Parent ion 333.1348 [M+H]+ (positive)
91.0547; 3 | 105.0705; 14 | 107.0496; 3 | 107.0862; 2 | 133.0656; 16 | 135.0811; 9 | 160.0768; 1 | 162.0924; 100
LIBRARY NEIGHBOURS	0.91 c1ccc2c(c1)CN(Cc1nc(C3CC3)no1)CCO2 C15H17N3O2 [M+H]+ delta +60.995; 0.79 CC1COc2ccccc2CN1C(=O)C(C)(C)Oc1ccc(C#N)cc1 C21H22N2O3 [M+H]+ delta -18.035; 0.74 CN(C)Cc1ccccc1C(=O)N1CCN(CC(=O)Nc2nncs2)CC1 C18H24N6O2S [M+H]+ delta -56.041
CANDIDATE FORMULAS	C12H21F4N2O2P (-0.5 ppm), C19H16N4O2 (+0.6 ppm), C12H21N4O5P (+7.7 ppm), C16H26ClO3P (-9.9 ppm); 66 CHNOPSFCl formulas within 10 ppm
FORMULA	C19H16N4O2
FRAGMENTS	162.0924 C10H12NO+, 133.0656 C9H9O+, 105.0705 C8H9+
DIAGNOSTIC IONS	91.0547 = benzyl/tropylium
GROUPS	tertiary amine; nitrile; benzene ring
SMILES	N#Cc1ccc(-c2nnc(CN3CCOc4ccccc4C3)o2)cc1
INSTRUMENT	Bruker timsTOF Pro 2
COLLISION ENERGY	40 eV
CCS	187.4
